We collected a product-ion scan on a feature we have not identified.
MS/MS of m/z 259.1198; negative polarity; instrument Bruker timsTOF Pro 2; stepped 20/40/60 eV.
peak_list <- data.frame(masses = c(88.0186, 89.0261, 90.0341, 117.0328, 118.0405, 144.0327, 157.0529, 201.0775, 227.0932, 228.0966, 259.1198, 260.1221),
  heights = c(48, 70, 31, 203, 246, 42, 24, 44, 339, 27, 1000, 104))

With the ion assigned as [M-H]-, the free molecule has mass 259.1198 + 1.0073 = 260.1271.
14 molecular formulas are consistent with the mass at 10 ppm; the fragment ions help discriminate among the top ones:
C13H16N4O2 -1.0 ppm, 89%
C11H21N2O3P -7.3 ppm, 64%
C9H12N10 +9.4 ppm, 60%
Best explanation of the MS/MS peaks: C13H16N4O2 (-1.0 ppm, RDBE 8).
Key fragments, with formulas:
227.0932 C12H11N4O-, loss of methanol (CH4O)
201.0775 C10H9N4O-, loss of C3H6O
118.0405 C6H4N3-, loss of C7H11NO2
90.0341 C6H4N-, loss of C7H11N3O2
Assigned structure COCCN(C(=O)c1cccc2nn[nH]c12)C1CC1; molecular formula C13H16N4O2.
